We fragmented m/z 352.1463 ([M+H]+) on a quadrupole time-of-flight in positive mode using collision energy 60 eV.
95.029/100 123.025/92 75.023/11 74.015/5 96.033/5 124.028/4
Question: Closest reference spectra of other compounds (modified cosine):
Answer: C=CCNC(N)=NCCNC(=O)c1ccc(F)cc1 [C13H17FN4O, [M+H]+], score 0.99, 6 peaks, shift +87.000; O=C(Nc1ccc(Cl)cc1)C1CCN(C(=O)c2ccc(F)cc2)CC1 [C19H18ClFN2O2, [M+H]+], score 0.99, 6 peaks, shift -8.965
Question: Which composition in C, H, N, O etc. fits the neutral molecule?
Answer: C20H18FN3O2
Question: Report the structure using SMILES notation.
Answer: N#Cc1ccc(NC(=O)C2CCN(C(=O)c3ccc(F)cc3)CC2)cc1
